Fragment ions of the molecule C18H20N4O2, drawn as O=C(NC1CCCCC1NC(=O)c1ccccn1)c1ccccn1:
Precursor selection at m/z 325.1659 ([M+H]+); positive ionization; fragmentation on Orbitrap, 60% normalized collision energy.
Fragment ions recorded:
above 30% of base peak: [81.0698 [C6H9+] / 96.0444 [C5H6NO+] / 123.0553 [C6H7N2O+] / 124.0394]
5-30%: [78.0336 [C5H4N+] / 79.0541 [C6H7+] / 106.0285 [C6H4NO+] / 185.1077 [C12H13N2+]]
